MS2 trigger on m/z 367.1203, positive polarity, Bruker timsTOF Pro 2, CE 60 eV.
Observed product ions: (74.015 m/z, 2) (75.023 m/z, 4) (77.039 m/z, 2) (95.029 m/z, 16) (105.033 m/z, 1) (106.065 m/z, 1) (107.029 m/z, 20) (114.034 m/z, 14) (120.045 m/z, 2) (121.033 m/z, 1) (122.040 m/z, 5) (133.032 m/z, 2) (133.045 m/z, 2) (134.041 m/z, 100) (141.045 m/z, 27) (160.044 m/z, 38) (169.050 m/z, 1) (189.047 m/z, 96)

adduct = [M+H]+
neutral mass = 366.1128
precursor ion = C19H16FN4O3+
fragments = 189.047 C10H6FN2O+; 160.044 C9H5FN2+; 141.045 C9H5N2+
diagnostic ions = 77.039 = phenyl
formula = C19H15FN4O3
rdbe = 14
groups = amide, lactam, benzene ring, pyrazole, aryl fluoride
smiles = CN1C(=O)COc2ccc(NC(=O)c3ccn(-c4ccccc4F)n3)cc21
